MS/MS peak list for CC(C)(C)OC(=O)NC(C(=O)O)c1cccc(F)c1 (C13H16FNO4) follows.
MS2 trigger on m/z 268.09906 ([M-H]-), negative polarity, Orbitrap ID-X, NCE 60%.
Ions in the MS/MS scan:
122.04050;337 C7H5FN-,120.02486;519 C7H3FN-,95.02965;928 C6H4F-,75.02341;85 C6H3-,73.06527;653 C4H9O-,57.03401;999 C3H5O-
